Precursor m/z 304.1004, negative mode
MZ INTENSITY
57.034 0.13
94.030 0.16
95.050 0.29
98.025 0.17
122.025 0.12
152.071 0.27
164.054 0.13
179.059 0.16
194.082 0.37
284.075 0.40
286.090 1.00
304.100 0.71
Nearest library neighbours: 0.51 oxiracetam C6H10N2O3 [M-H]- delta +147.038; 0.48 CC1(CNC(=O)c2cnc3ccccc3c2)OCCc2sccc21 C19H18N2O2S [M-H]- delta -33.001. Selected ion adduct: [M-H]-. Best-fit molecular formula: C16H19NO3S. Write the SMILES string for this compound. Cc1cc(C(=O)NCC2(O)CCCc3sccc32)c(C)o1. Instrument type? Orbitrap ID-X, MSn scans merged into one pseudo-MS2. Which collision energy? stepped or merged NCE 20/30/40/60.
